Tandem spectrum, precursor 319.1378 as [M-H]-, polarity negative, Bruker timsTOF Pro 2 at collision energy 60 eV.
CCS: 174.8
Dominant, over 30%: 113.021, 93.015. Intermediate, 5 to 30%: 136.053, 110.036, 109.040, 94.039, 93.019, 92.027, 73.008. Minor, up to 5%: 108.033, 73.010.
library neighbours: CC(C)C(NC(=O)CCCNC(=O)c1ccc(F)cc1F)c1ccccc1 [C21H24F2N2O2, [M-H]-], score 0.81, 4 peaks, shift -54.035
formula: C16H18F2N4O
precursor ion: C16H17F2N4O-
fragments: 136.053 C6H6N3O-, 113.021 C6H3F2-, 110.036 C4H4N3O-, 109.040 C5H5N2O-, 94.039 C4H4N3-, 93.015 C6H2F-, 73.008 C6H-
smiles: O=c1[nH]ccnc1N1CCCC(NCc2cc(F)ccc2F)C1
